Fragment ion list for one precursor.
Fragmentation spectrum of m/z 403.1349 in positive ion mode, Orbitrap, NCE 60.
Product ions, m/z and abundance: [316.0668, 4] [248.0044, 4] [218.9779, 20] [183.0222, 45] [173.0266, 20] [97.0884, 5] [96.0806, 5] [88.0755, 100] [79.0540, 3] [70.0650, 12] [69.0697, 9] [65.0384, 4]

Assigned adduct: [M+H]+. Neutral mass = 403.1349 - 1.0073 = 402.1276 Da.
There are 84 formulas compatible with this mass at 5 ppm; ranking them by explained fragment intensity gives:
C18H19FN6O2S +0.5 ppm, 100%
C17H26N2O5S2 -1.7 ppm, 100%
C15H20F2N6O3S -2.3 ppm, 100%
C19H23N4O2PS -0.8 ppm, 91%
Candidate C17H26N2O5S2 preferred (-1.7 ppm, RDBE 6); candidates such as C18H19FN6O2S achieve the same coverage only with more heteroatom kinds.
Which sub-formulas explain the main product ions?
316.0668 C13H18NO4S2+, loss of morpholine (C4H9NO)
248.0044 C8H10NO4S2+, loss of C9H17NO
218.9779 C7H7O4S2+, loss of C10H20N2O
97.0884 C6H11N+, loss of C11H16NO5S2
96.0806 C6H10N+, loss of C11H17NO5S2
88.0755 C4H10NO+, loss of C13H17NO4S2
70.0650 C4H8N+, loss of C13H19NO5S2
69.0697 C5H9+, loss of C12H18N2O5S2
65.0384 C5H5+, loss of C12H22N2O5S2
Formula C17H26N2O5S2 - structure CC1(N2CCOCC2)CCN(S(=O)(=O)c2cccc(S(C)(=O)=O)c2)CC1.
Caveat: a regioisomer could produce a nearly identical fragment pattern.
